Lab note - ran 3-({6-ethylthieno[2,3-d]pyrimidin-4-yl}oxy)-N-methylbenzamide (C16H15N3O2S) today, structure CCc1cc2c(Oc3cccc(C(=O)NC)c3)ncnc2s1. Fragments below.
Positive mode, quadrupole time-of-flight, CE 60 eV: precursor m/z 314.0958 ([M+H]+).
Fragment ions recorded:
| m/z | rel. int. | ion |
|---|---|---|
| 240.035 | 100 | C13H8N2OS+ |
| 148.009 | 66 | C7H4N2S+ |
| 239.028 | 65 | C13H7N2OS+ |
| 211.033 | 60 | C12H7N2S+ |
| 106.066 | 55 | C7H8N+ |
| 75.023 | 54 | C6H3+ |
| 99.027 | 53 |  |
| 163.033 | 43 | C8H7N2S+ |
| 165.013 | 40 | C7H5N2OS+ |
| 77.039 | 35 | C6H5+ |
| 65.039 | 35 | C5H5+ |
| 185.030 | 32 |  |
| 154.032 | 31 |  |
| 213.029 | 30 |  |
| 221.071 | 29 |  |
| 120.998 | 27 |  |
| 103.018 | 24 | C7H3O+ |
| 93.058 | 21 | C6H7N+ |
| 188.017 | 21 |  |
| 109.011 | 19 |  |
CCS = 175.3
